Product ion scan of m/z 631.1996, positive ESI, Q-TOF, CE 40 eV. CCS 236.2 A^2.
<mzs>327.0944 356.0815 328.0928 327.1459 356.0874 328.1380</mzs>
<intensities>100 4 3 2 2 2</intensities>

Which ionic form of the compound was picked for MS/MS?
[2M+Na]+
Enter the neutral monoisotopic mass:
304.1046
Which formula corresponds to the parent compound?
C16H17FN2OS
